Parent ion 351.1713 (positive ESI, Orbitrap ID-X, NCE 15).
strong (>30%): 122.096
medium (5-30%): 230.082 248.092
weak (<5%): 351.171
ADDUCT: [M+H]+
NEUTRAL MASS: 350.1630
CANDIDATE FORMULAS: C15H28Cl2N4O (0.0 ppm), C11H23FN8O2S (-2.4 ppm), C21H22N2O3 (+2.8 ppm), C15H24F2N2O5 (-3.7 ppm); 30 CHNOPSFCl formulas within 5 ppm
FORMULA: C21H22N2O3
FRAGMENTS: 230.082 C13H12NO3+, 122.096 C8H12N+
CLASS: Benzenoids > Benzene and substituted derivatives > Anilides
SMILES: CCc1cccc2c1c(O)c(C(=O)N(CC)c1ccccc1)c(=O)n2C
NAME: Paquinimod
